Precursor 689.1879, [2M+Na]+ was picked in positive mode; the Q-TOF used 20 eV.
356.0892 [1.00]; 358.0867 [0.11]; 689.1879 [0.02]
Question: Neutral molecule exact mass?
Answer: 333.0993
Question: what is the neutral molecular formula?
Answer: C15H16ClN5O2
